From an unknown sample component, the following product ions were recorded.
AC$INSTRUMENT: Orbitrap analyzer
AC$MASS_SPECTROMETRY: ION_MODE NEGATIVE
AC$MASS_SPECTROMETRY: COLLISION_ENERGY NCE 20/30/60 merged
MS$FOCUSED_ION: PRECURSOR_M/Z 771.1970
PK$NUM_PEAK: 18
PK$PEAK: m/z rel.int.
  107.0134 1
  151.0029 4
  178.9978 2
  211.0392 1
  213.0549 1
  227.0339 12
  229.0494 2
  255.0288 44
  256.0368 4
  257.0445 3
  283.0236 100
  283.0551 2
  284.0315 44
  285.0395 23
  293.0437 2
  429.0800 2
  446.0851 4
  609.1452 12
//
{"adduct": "[M-H]-", "formula": "C33H40O21", "np_class": "Shikimates and Phenylpropanoids / Flavonoids", "name": "Kaempferol 3-sophoroside-7-glucoside", "smiles": "O=c1c(OC2OC(CO)C(O)C(O)C2OC2OC(CO)C(O)C(O)C2O)c(-c2ccc(O)cc2)oc2cc(OC3OC(CO)C(O)C(O)C3O)cc(O)c12"}
